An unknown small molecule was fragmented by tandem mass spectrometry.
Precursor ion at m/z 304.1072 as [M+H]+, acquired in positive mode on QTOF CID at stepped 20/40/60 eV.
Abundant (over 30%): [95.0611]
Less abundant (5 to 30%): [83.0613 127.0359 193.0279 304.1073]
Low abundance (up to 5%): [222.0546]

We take [M+H]+, so the intact neutral weighs 304.1072 - 1.0073 = 303.0999 Da.
Of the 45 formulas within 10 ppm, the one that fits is C13H13F4N3O (+1.5 ppm, RDBE 7).
Interpreting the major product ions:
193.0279 C8H5F4O+, loss of C5H9N3
83.0613 C4H7N2+, loss of C9H7F4NO
Bond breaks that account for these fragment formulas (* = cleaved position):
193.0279 *Cc1c(F)cccc1OC(F)(F)F
83.0613 *c1ccnn1C
Verdict: Cn1nccc1CNCc1c(F)cccc1OC(F)(F)F (formula C13H13F4N3O).
